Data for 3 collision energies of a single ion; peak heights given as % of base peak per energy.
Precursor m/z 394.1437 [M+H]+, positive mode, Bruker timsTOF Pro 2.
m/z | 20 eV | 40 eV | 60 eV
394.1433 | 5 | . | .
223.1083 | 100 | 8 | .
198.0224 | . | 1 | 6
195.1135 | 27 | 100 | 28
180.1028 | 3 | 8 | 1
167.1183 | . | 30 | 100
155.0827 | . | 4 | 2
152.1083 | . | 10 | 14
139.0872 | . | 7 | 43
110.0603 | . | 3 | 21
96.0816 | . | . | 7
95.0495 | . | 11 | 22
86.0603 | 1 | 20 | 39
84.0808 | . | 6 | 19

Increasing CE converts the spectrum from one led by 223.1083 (C11H15N2O3+) to one led by 167.1183 (C9H15N2O+).
Annotate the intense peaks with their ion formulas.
223.1083 C11H15N2O3+; 195.1135 C10H15N2O2+; 167.1183 C9H15N2O+; 152.1083 C9H14NO+; 139.0872 C7H11N2O+; 110.0603 C6H8NO+; 95.0495 C6H7O+; 86.0603 C4H8NO+
Empirical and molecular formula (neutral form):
C18H23N3O5S
Write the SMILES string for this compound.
CS(=O)(=O)c1cccc(NC(=O)CCCN2C(=O)NC3(CCCC3)C2=O)c1
Proper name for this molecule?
4-{2,4-dioxo-1,3-diazaspiro[4.4]nonan-3-yl}-N-(3-methanesulfonylphenyl)butanamide
